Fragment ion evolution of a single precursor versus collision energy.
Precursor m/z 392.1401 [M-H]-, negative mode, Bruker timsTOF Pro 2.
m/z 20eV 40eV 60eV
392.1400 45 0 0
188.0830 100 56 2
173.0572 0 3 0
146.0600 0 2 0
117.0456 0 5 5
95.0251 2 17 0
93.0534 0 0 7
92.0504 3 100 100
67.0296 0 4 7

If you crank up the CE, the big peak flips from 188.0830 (C10H10N3O-) to 92.0504 (C6H6N-).
{"fragments": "188.0830 C10H10N3O-; 95.0251 C4H3N2O-; 92.0504 C6H6N-", "formula": "C17H23N5O4S", "smiles": "CC1N=C(C(=O)NCCN2CCS(=O)(=O)CC2)NN(c2ccccc2)C1=O"}
